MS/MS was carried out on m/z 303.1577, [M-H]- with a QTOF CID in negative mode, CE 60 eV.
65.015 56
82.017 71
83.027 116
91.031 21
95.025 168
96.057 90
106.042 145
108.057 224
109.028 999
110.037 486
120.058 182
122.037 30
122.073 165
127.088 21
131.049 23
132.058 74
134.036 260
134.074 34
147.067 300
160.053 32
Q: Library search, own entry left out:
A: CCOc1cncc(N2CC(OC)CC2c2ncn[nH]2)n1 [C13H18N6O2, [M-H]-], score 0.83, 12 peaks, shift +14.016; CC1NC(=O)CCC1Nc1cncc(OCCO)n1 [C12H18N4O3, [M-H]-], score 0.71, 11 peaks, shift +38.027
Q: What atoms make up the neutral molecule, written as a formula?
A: C14H20N6O2
Q: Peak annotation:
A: 147.067 C7H7N4-; 134.036 C6H4N3O-; 120.058 C6H6N3-; 110.037 C4H4N3O-; 108.057 C5H6N3-
Q: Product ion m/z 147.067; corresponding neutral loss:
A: C7H12N2O2
Q: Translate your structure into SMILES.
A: CCOc1cncc(N2CC(OC)CC2c2nc(C)n[nH]2)n1
